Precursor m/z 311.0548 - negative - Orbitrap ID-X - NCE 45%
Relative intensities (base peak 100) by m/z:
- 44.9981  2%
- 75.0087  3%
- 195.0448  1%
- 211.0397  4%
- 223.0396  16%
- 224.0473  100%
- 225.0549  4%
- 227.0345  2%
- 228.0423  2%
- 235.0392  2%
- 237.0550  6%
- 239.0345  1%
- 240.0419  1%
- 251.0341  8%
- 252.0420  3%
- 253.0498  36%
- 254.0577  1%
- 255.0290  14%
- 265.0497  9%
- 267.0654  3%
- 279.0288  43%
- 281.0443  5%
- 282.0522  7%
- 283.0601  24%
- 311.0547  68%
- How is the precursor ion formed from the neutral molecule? [M-H]-
- State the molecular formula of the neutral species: C17H12O6
- Does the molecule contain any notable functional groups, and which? ester, ketone, phenol, methoxy, benzene ring
- Structure, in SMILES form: COC(=O)c1c(O)cc2c(c1C)C(=O)c1c(O)cccc1C2=O
- Proposed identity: aloesaponarin I
- Family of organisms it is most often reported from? Asphodelaceae
